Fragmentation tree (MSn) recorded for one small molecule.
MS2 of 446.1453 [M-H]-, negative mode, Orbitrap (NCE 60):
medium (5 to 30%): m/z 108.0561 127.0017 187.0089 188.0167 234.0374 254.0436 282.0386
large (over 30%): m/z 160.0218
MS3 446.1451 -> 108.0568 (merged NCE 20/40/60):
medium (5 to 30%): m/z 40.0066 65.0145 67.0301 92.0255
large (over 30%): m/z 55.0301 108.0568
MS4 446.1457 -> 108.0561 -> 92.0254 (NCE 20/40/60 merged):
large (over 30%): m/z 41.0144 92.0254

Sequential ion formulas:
C24H21FN5OS- -(C19H15FN2OS)-> C5H6N3- -(CH4)-> C4H2N3-
1. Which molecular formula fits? C24H22FN5OS
2. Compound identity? 2-{2-[(3-FLUOROPHENYL)SULFANYL]-1H-INDOL-3-YL}-1-[4-(PYRIMIDIN-2-YL)PIPERAZIN-1-YL]ETHAN-1-ONE
3. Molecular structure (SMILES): O=C(Cc1c(Sc2cccc(F)c2)[nH]c2ccccc12)N1CCN(c2ncccn2)CC1
